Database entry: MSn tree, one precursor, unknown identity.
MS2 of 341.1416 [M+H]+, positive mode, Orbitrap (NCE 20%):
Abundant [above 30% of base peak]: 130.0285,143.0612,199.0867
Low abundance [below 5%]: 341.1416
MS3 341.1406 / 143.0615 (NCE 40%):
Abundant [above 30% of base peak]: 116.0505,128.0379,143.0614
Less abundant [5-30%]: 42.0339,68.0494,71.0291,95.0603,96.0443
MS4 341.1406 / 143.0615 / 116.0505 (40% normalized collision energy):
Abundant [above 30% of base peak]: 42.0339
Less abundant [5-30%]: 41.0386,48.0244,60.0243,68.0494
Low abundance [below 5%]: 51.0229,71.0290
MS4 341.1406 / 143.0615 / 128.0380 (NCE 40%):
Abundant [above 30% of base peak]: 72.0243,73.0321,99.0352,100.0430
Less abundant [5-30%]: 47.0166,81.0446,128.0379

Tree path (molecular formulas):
C18H18FN4O2+, minus C12H10N2O gives C6H8FN2O+, minus CHN gives C5H7FNO+
C18H18FN4O2+, minus C12H10N2O gives C6H8FN2O+, minus CH3 gives C5H5FN2O+
Deduce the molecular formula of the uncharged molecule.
C18H17FN4O2
SMILES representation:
CCc1ncnc(OC2CCN(C(=O)c3cccc(C#N)c3)C2)c1F
